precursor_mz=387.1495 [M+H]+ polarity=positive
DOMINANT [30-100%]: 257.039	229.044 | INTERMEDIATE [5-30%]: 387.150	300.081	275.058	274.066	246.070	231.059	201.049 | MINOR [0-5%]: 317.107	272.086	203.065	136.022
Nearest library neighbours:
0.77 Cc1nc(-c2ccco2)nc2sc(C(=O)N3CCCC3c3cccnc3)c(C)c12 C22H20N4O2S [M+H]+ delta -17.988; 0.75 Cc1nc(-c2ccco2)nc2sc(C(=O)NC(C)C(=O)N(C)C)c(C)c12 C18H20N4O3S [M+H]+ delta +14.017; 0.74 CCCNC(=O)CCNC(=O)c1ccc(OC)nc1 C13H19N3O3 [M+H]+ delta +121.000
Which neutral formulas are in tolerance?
C16H29ClFO5P (-0.8 ppm), C19H22N4O3S (+2.5 ppm), C14H28FN2O5PS (-4.8 ppm), C12H23FN4O9 (-6.9 ppm), C9H23F4N6O4P (-8.4 ppm); 123 CHNOPSFCl formulas within 10 ppm
Q: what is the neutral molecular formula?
C19H22N4O3S
Annotate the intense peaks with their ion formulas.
274.066 C13H12N3O2S+; 257.039 C13H9N2O2S+; 229.044 C12H9N2OS+
Identify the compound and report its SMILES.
Cc1nc(-c2ccco2)nc2sc(C(=O)NCCNC(=O)C(C)C)c(C)c12
What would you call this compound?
N-(2-{[2-(furan-2-yl)-4,5-dimethylthieno[2,3-d]pyrimidin-6-yl]formamido}ethyl)-2-methylpropanamide
Instrument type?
Bruker timsTOF Pro 2
CE:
40 eV
CCS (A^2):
196.6
